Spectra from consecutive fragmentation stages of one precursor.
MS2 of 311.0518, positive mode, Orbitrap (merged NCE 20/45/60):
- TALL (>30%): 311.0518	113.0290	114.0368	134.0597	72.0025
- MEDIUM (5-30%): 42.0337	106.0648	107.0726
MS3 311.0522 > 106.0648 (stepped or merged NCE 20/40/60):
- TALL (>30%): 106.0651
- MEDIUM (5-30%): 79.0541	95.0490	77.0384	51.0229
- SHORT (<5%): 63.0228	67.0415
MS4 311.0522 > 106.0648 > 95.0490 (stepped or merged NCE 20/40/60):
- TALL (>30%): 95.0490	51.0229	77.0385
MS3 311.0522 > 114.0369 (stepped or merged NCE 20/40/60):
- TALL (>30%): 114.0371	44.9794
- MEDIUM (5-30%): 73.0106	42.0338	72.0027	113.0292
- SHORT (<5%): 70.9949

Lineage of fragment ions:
C13H15N2O3S2+ -(C6H7NO3S2)-> C7H8N+
C13H15N2O3S2+ -(C8H7NO3S)-> C5H8NS+
Adduct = [M+H]+
Formula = C13H14N2O3S2
Smiles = Cc1nc(C)c(S(=O)(=O)Nc2ccc3c(c2)COC3)s1
Name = N-(1,3-dihydro-2-benzofuran-5-yl)-2,4-dimethyl-1,3-thiazole-5-sulfonamide
